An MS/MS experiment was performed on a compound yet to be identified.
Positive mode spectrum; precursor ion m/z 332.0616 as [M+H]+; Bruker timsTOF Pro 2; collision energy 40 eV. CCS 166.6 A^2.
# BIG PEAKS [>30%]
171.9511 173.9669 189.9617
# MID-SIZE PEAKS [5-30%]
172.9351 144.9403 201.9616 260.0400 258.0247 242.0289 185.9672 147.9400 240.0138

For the [M+H]+ case the neutral comes to 332.0616 - 1.0073 = 331.0543 Da.
The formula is C12H18BrN3O3 (+3.5 ppm, RDBE 5).
Formulas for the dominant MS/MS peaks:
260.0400 C9H15BrN3O+, loss of C3H4O2
258.0247 C9H13BrN3O+, loss of C3H6O2
201.9616 C5H5BrN3O+, loss of C7H14O2
189.9617 C4H5BrN3O+, loss of C8H14O2
173.9669 C4H5BrN3+, loss of C8H14O3
172.9351 C4H2BrN2O+, loss of C8H17NO2
171.9511 C4H3BrN3+, loss of C8H16O3
Putative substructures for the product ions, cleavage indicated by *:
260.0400 *c1ncc(Br)c(NCC(C)(C)CO)n1
258.0247 *c1ncc(Br)c(NCC(C)(C)CO)n1
201.9616 *Nc1nc(C(*)=O)ncc1Br
173.9669 *Nc1nc(*)ncc1Br
Pretty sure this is ethyl 5-bromo-4-[(3-hydroxy-2,2-dimethylpropyl)amino]pyrimidine-2-carboxylate, C12H18BrN3O3, SMILES CCOC(=O)c1ncc(Br)c(NCC(C)(C)CO)n1.
